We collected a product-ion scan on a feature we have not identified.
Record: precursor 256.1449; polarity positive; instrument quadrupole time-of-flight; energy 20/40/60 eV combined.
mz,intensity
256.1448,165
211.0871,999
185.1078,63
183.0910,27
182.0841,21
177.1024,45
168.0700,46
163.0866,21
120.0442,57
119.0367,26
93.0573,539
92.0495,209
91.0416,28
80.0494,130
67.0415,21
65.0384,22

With [M+H]+ as the ion type, we get M = 256.1449 - 1.0073 = 255.1376.
Accurate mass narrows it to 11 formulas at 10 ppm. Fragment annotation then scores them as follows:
C7H19ClFN7 +0.7 ppm, 76%
C15H17N3O +1.8 ppm, 98%
C12H18FN3O2 -2.7 ppm, 95%
C7H21N5O3S +4.4 ppm, 49%
C13H22NO2P -4.7 ppm, 48%
Tie-break: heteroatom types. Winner C15H17N3O (+1.8 ppm, RDBE 9); runner-up C12H18FN3O2 needs more element kinds.
Formulas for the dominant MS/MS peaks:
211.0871 C13H11N2O+, loss of dimethylamine or ethylamine (C2H7N)
185.1078 C12H13N2+, loss of C3H5NO
177.1024 C10H13N2O+, loss of C5H5N
120.0442 C7H6NO+, loss of C8H12N2
93.0573 C6H7N+, loss of C9H11N2O
92.0495 C6H6N+, loss of C9H12N2O
80.0494 C5H6N+, loss of C10H12N2O
Compound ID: N-ethyl-4-{[(pyridin-4-yl)methyl]amino}benzamide; molecular formula C15H17N3O; SMILES c1cnccc1CNc1ccc(C(=O)NCC)cc1
